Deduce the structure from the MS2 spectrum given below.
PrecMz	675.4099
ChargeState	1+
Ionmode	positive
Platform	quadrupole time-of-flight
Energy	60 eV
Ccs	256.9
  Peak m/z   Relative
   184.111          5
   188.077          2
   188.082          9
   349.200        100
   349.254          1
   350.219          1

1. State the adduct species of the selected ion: [2M+Na]+
2. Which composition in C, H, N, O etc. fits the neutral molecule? C19H26N4O
3. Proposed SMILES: n1c(NC(=O)N2CCCc3ccccc3CC2)cc(C)n1C(C)C
4. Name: N-[5-methyl-1-(propan-2-yl)-1H-pyrazol-3-yl]-1,2,3,4,5,6-hexahydro-3-benzazocine-3-carboxamide
